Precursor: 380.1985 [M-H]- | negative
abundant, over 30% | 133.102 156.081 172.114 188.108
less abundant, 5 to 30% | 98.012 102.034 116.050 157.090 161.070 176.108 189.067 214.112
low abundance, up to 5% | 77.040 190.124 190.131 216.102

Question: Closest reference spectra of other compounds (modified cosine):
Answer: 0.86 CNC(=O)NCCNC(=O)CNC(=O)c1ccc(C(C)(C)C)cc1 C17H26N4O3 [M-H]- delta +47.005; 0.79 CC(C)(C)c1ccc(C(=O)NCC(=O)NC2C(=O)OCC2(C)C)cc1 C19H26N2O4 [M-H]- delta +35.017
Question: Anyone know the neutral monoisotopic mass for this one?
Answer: 381.2052
Question: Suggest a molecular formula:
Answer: C22H27N3O3
Question: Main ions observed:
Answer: 189.067 C10H9N2O2-; 188.108 C12H14NO-; 176.108 C11H14NO-; 172.114 C12H14N-; 156.081 C11H10N-; 133.102 C10H13-; 116.050 C8H6N-; 102.034 C7H4N-
Question: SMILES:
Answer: CNC(=O)C(NC(=O)CNC(=O)c1ccc(C(C)(C)C)cc1)c1ccccc1
Question: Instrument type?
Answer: Bruker timsTOF Pro 2
Question: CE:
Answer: 60 eV
Question: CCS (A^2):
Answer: 204.3
